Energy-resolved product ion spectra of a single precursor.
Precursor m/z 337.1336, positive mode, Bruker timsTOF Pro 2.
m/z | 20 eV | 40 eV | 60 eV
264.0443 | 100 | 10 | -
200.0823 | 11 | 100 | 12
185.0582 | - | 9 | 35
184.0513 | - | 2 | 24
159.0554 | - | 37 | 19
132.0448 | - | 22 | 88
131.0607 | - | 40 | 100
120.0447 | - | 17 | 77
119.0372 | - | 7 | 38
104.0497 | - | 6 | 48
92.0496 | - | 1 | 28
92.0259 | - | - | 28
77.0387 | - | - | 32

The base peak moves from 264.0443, C11H10N3O3S+, at the lowest energy to 131.0607, C8H7N2+, at the highest.
Question: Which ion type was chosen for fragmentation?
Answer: [M+H]+
Question: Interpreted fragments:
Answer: 264.0443 C11H10N3O3S+, 159.0554 C9H7N2O+, 131.0607 C8H7N2+, 120.0447 C7H6NO+, 104.0497 C7H6N+, 92.0496 C6H6N+, 77.0387 C6H5+
Question: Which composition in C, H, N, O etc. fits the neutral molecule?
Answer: C15H20N4O3S
Question: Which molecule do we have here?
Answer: N-(butan-2-yl)-2-(1-methyl-1H-imidazole-4-sulfonamido)benzamide
Question: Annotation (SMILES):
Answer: CCC(C)NC(=O)c1ccccc1NS(=O)(=O)c1cn(C)cn1
